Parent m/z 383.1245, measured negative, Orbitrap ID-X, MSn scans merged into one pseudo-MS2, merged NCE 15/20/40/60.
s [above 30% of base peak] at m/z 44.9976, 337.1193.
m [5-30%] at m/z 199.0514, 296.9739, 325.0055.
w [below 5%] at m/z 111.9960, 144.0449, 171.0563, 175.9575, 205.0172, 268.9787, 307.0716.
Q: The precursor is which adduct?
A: [M+HCOO]-
Q: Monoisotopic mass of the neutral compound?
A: 338.1267
Q: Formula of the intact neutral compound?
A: C19H18N2O4
Q: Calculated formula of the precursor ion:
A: C20H19N2O6-
Q: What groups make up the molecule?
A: amide; methoxy; benzene ring; pyridine; furan
Q: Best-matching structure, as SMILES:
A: COc1cc(OC)cc(C(=O)NCc2ccc(-c3ccoc3)nc2)c1
